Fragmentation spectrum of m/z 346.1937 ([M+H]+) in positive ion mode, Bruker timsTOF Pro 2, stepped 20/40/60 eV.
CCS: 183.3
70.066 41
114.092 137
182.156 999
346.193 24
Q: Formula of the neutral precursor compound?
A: C19H24FN3O2
Q: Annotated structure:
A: Fc1ccccc1-c1noc(CN(CC2CCCO2)C2CCCC2)n1
